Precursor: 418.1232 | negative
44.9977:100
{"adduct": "[M+HCOO]-", "formula": "C16H18F3N3O4", "groups": "amide, alcohol, furan, trifluoromethyl", "smiles": "O=C(CCc1nc(-c2ccoc2)no1)N1CCCC(O)(C(F)(F)F)CC1", "instrument": "Orbitrap ID-X", "collision_energy": "NCE 60%"}
